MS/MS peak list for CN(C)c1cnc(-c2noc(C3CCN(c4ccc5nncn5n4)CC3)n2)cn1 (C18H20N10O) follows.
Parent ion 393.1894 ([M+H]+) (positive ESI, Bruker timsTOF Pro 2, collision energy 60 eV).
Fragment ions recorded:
productMz:78.0348; h:42
productMz:79.0302; h:44; assignment:C4H3N2+
productMz:80.0382; h:115; assignment:C4H4N2+
productMz:92.0499; h:24
productMz:93.0459; h:32; assignment:C5H5N2+
productMz:94.0402; h:21
productMz:95.0608; h:429; assignment:C5H7N2+
productMz:103.0539; h:24
productMz:107.0613; h:23; assignment:C6H7N2+
productMz:108.0442; h:21; assignment:C6H6NO+
productMz:110.0722; h:42; assignment:C5H8N3+
productMz:121.0519; h:231; assignment:C5H5N4+
productMz:122.0750; h:20
productMz:137.0822; h:49
productMz:146.0470; h:99; assignment:C6H4N5+
productMz:148.0625; h:1000; assignment:C6H6N5+
productMz:164.0934; h:168; assignment:C7H10N5+
productMz:174.0781; h:210; assignment:C8H8N5+
productMz:202.1093; h:140; assignment:C10H12N5+
productMz:212.0937; h:22; assignment:C11H10N5+
CCS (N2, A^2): 187.3
